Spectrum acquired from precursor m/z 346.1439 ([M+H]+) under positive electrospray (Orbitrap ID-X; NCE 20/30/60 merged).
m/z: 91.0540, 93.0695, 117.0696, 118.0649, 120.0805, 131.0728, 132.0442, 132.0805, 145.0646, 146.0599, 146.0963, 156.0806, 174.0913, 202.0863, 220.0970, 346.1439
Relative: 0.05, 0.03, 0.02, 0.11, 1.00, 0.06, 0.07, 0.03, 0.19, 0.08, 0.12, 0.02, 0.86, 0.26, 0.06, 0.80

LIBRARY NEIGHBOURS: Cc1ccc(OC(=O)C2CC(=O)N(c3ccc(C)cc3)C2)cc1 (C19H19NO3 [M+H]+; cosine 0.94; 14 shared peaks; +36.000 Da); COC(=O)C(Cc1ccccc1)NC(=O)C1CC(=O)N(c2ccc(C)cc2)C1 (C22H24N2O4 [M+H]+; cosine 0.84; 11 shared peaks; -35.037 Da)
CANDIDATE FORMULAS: C22H19NO3 (+0.4 ppm), C17H22F3NOS (-2.3 ppm), C13H25ClFNO6 (+3.4 ppm); 33 CHNOPSFCl formulas within 5 ppm
FORMULA: C22H19NO3
FRAGMENTS: 202.0863 C12H12NO2+, 174.0913 C11H12NO+, 146.0963 C10H12N+, 146.0599 C9H8NO+, 145.0646 C10H9O+, 132.0442 C8H6NO+, 120.0805 C8H10N+, 118.0649 C8H8N+
NAME: naphthalen-1-yl 1-(4-methylphenyl)-5-oxopyrrolidine-3-carboxylate
SMILES: Cc1ccc(N2CC(C(=O)Oc3cccc4ccccc34)CC2=O)cc1
